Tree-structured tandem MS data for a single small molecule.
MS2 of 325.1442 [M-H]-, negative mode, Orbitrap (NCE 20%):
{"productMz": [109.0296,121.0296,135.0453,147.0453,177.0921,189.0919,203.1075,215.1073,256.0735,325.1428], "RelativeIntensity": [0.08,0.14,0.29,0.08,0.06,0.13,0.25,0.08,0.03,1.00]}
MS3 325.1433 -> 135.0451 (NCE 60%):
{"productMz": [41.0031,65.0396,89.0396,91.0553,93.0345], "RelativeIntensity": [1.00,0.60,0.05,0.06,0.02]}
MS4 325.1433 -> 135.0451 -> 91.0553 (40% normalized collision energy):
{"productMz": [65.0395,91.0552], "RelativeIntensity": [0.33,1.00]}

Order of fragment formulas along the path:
C20H21O4- -(C12H14O2)-> C8H7O2- -(CO2)-> C7H7-
1. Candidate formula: C20H22O4
2. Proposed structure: CC(C)=CCc1c(O)ccc2c1OCC(c1ccc(O)cc1O)C2
3. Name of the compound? Preglabridin
